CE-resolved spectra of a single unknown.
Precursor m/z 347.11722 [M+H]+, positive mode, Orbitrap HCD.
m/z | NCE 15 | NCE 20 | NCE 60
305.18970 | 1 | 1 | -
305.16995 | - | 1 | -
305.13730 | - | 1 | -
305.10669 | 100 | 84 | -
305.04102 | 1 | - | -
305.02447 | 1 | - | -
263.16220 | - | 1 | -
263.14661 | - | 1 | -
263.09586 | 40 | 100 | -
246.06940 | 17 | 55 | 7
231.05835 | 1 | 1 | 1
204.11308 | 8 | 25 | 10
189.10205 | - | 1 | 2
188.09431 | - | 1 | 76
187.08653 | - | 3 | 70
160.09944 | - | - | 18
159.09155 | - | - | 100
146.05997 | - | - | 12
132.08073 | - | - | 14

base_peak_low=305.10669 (C14H17N4O2S+); base_peak_high=159.09155 (C10H11N2+)
{"fragments": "305.10669 C14H17N4O2S+, 263.09586 C12H15N4OS+, 246.06940 C12H12N3OS+, 188.09431 C11H12N2O+, 187.08653 C11H11N2O+, 160.09944 C10H12N2+, 159.09155 C10H11N2+, 146.05997 C9H8NO+", "formula": "C16H18N4O3S", "smiles": "CC(=O)NC1=NN(C(C)=O)C2(S1)C(=O)N(C)c1c(C)cc(C)cc12"}
